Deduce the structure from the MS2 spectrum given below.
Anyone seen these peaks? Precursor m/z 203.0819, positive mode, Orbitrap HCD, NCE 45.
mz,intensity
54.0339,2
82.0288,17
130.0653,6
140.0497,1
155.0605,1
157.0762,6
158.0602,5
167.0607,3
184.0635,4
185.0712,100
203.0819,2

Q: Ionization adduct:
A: [M+H]+
Q: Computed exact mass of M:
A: 202.0742
Q: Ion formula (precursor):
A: C11H11N2O2+
Q: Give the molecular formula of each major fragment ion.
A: 185.0712 C11H9N2O+; 184.0635 C11H8N2O+; 158.0602 C10H8NO+; 157.0762 C10H9N2+
Q: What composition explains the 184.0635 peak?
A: C11H8N2O+
Q: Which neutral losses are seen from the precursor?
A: H2O (water) to 185.0712
Q: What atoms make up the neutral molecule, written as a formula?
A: C11H10N2O2
Q: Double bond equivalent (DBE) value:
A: 8
Q: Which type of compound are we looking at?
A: Benzodiazines
Q: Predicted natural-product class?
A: Alkaloids; Anthranilic acid alkaloids; Quinazoline alkaloids
Q: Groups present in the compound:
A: alcohol; benzene ring; pyrimidine
Q: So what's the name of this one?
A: Vasicinone
Q: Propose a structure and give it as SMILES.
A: C1(O)CCn2c1nc1ccccc1c2=O
Q: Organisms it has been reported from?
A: Justicia adhatoda, Peganum harmala and others
